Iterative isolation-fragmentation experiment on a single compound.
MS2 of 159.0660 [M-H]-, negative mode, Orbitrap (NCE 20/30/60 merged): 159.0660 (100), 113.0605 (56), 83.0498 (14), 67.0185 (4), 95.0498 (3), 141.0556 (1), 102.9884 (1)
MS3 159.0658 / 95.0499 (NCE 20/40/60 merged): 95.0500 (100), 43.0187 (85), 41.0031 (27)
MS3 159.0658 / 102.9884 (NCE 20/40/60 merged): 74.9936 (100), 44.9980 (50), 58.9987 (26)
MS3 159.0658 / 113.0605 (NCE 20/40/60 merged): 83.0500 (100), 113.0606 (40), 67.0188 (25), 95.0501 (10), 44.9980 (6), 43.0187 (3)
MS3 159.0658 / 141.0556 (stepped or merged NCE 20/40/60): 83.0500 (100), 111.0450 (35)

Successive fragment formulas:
C7H11O4-, minus CH4O3 gives C6H7O-
C7H11O4-, minus CH2O2 gives C6H9O2-
C7H11O4-, minus H2O gives C7H9O3-
{"formula": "C7H12O4", "smiles": "O=C(O)C(O)C1CCOCC1"}
